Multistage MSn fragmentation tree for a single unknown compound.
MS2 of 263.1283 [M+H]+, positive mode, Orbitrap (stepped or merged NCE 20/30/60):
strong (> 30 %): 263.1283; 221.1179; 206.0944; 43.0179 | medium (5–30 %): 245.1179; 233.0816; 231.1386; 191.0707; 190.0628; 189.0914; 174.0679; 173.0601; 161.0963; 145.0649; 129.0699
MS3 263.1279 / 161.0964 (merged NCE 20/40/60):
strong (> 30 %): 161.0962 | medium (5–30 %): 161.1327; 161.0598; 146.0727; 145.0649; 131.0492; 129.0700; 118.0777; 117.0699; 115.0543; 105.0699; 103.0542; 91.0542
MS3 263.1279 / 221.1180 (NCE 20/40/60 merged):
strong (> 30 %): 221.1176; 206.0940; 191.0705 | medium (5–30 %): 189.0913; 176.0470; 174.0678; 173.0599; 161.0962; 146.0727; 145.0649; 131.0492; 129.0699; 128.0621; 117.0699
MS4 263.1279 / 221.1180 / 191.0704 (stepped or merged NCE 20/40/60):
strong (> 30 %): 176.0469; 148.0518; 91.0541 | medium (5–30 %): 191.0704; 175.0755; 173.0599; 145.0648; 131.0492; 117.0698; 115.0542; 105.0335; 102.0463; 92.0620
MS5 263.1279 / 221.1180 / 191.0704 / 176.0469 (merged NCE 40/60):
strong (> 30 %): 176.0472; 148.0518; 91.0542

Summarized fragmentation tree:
C15H19O4+, minus C4H6O3 gives C11H13O+
C15H19O4+, minus C2H2O gives C13H17O3+, minus C2H6 gives C11H11O3+, minus CH3 gives C10H8O3+
Formula: C15H18O4
Smiles: CC1(C)C=Cc2c(c(OC)cc(C(C)=O)c2OC)O1
Name: Ethanone, 1-(5,8-dimethoxy-2,2-dimethyl-2H-1-benzopyran-6-yl)-
